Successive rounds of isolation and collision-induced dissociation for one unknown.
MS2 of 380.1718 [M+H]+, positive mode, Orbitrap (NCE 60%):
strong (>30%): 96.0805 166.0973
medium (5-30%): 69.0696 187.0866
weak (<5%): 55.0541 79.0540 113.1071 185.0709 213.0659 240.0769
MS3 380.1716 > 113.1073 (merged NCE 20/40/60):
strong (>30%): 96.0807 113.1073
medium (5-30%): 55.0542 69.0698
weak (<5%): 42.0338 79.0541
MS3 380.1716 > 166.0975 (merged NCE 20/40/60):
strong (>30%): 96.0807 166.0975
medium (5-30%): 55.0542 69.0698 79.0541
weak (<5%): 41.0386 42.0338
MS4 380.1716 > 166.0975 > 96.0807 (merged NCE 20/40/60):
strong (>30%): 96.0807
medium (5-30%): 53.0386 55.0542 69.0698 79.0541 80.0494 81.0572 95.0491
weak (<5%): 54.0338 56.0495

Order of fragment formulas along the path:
C20H22N5O3+ -(C12H10N2O2)-> C8H12N3O+
formula: C20H21N5O3
smiles: O=C(Cn1nc2n(c1=O)CCCCC2)Nc1cnccc1Oc1ccccc1
